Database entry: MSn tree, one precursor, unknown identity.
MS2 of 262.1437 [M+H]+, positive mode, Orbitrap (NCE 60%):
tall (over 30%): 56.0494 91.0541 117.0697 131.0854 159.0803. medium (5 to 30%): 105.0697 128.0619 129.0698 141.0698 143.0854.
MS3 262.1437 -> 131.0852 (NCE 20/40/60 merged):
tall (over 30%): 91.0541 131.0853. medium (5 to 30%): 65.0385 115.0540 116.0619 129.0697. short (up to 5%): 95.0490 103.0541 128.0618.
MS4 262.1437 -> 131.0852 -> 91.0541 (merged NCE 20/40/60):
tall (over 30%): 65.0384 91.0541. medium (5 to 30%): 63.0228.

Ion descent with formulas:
C15H20NO3+ -(C5H9NO3)-> C10H11+ -(C3H4)-> C7H7+
Identify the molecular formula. C15H19NO3. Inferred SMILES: N1(CC(=O)OCC)C(=O)CC(c2ccccc2)C1C.
